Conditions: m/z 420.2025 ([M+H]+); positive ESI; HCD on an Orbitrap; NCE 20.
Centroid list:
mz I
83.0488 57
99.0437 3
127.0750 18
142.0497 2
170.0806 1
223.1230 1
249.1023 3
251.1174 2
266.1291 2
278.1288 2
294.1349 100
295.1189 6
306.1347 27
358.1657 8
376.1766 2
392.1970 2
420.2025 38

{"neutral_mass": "419.1957", "precursor_ion": "C23H26N5O3+", "fragments": "306.1347 C17H16N5O+; 294.1349 C16H16N5O+; 83.0488 C5H7O+", "formula": "C23H25N5O3", "rdbe": "14", "class": "Azoles", "groups": "amide, benzene ring, pyridine, piperidine", "smiles": "CCc1ccc(-n2nnc(C(=O)N3CCC4(CC3)OCCO4)c2-c2cccnc2)cc1"}
